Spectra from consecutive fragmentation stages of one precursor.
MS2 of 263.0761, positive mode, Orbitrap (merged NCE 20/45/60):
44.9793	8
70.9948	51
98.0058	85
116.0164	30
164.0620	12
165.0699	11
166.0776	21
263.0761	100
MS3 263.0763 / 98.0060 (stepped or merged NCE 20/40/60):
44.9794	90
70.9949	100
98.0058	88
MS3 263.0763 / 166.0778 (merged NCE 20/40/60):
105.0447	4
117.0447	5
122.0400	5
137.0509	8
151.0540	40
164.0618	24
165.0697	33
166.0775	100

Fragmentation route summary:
C12H12FN4S+, minus C8H8FN3 gives C4H4NS+
C12H12FN4S+, minus C4H3NS gives C8H9FN3+
Adduct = [M+H]+
Formula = C12H11FN4S
Smiles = Cn1c(NCc2cscn2)nc2c(F)cccc21
Name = 4-fluoro-1-methyl-N-[(1,3-thiazol-4-yl)methyl]-1H-1,3-benzodiazol-2-amine
